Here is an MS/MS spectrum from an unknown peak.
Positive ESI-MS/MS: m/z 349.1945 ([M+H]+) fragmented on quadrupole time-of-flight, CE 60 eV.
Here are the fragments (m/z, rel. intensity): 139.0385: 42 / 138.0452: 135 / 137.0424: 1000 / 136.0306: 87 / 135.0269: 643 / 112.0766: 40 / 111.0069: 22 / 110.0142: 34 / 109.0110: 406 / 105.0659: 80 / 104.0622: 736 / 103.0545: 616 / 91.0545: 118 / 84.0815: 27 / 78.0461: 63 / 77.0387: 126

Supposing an [M+H]+ ion, M works out to 349.1945 - 1.0073 = 348.1872 Da.
Candidate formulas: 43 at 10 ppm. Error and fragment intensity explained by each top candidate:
C19H28N2O2S +0.2 ppm, 92%
C12H25FN8OS +4.6 ppm, 93%
C15H24N8S +7.9 ppm, 88%
Equal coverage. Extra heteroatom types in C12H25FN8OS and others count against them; C19H28N2O2S stands (+0.2 ppm, RDBE 7).
The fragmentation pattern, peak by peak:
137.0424 C8H9S+, loss of C11H20N2O2
135.0269 C8H7S+, loss of C11H22N2O2
112.0766 C6H10NO+, loss of C13H19NOS
109.0110 C6H5S+, loss of C13H24N2O2
104.0622 C8H8+, loss of C11H21N2O2S
103.0545 C8H7+, loss of C11H22N2O2S
91.0545 C7H7+, loss of C12H22N2O2S; benzyl/tropylium
78.0461 C6H6+, loss of C13H23N2O2S
77.0387 C6H5+, loss of C13H24N2O2S; phenyl
The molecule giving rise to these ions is CC(=O)N1CCC(C(=O)NC(C)c2ccc(SC(C)C)cc2)CC1 (C19H28N2O2S).
